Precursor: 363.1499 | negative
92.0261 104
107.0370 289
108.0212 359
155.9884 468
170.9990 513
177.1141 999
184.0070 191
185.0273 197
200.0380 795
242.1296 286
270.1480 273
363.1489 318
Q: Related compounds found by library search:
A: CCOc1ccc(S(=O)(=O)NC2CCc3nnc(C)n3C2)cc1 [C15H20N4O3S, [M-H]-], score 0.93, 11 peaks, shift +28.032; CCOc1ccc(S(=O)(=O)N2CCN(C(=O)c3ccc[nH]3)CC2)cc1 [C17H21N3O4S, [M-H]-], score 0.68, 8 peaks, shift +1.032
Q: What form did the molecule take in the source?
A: [M-H]-
Q: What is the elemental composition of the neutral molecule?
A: C17H24N4O3S
Q: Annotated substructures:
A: sulfonamide, benzene ring
Q: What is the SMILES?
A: CCOc1ccc(S(=O)(=O)NC2CCc3nnc(C(C)C)n3C2)cc1
Q: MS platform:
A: Bruker timsTOF Pro 2
Q: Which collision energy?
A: 40 eV
Q: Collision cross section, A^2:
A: 193.2
